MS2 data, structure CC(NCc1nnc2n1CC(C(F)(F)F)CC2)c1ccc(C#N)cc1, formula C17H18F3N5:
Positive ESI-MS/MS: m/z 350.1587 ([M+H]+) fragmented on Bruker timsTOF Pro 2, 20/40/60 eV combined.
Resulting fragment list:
(130.066,8) C9H8N+
(132.056,3) C7H6N3+
(152.062,6) C7H7FN3+
(172.069,5) C7H8F2N3+
(192.075,100) C7H9F3N3+
(204.075,6) C8H9F3N3+
(221.101,9) C8H12F3N4+
(350.159,33) C17H19F3N5+
Collision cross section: 174.8
